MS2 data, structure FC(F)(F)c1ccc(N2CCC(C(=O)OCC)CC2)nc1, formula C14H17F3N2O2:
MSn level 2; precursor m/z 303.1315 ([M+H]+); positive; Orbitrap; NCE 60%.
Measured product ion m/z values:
(55.054 5),
(67.054 5),
(95.049 2),
(163.048 3),
(164.032 5),
(175.048 100),
(201.063 24),
(213.064 2),
(227.079 7),
(229.095 17),
(239.079 5),
(257.089 3)
